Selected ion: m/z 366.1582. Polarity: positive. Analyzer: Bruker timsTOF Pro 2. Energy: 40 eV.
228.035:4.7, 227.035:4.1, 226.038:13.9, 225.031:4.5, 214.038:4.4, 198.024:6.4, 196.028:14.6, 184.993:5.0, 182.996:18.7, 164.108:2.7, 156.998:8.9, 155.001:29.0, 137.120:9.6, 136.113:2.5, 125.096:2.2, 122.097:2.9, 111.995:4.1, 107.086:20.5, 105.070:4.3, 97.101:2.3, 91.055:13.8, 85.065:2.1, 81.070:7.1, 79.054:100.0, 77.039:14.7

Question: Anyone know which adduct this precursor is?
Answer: [M+H]+
Question: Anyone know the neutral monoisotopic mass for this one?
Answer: 365.1506
Question: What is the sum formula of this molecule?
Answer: C18H24ClN3O3
Question: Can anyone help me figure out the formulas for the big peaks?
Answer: 182.996 C7H4ClN2O2+; 155.001 C6H4ClN2O+; 107.086 C8H11+; 79.054 C6H7+; 77.039 C6H5+
Question: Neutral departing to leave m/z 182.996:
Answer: C11H21NO
Question: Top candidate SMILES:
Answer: CCOC1CC(N(C)C(=O)c2ncc(C(N)=O)cc2Cl)C12CCCC2
Question: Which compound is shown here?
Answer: 3-chloro-N2-{3-ethoxyspiro[3.4]octan-1-yl}-N2-methylpyridine-2,5-dicarboxamide
